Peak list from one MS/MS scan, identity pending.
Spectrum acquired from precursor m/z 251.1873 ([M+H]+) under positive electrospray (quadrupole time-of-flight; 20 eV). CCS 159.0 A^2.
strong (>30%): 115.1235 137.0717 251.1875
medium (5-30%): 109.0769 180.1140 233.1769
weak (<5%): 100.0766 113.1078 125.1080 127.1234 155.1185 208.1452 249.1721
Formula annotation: C13H22N4O. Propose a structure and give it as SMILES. CCN1CCN(C(=O)Cn2nc(C)cc2C)CC1. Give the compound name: 2-(3,5-dimethyl-1H-pyrazol-1-yl)-1-(4-ethylpiperazin-1-yl)ethan-1-one.
